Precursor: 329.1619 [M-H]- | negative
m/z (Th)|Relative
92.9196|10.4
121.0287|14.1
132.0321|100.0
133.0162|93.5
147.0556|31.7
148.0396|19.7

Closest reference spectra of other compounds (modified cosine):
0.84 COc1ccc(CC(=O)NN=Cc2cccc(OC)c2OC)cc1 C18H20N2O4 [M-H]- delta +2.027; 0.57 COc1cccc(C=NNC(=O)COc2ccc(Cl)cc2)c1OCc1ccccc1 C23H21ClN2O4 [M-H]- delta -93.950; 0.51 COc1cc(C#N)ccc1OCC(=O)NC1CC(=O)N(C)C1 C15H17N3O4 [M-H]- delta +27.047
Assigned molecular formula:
C17H22N4O3
Equivalents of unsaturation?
9
Resolved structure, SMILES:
c1cc(C=NNC(=O)CCc2c(C)n[nH]c2C)c(OC)c(OC)c1
Which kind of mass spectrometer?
Orbitrap ID-X
Which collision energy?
NCE 60%
